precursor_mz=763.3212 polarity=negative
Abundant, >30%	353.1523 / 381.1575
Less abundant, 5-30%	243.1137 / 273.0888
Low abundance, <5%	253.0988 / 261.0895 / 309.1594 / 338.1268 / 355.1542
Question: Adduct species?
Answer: [2M-H]-
Question: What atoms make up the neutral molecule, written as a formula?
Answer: C20H22N4O4
Question: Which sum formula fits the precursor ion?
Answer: C40H43N8O8-
Question: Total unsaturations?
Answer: 12
Question: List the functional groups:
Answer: amide, imide, phenol, benzene ring, alkyne
Question: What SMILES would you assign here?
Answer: C#CCCC1(CCNC(=O)c2ccc(N3C(=O)CC(C)(C)C3=O)cc2O)N=N1
Question: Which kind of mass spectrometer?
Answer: Bruker timsTOF Pro 2
Question: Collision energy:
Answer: 40 eV
Question: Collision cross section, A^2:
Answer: 272.3
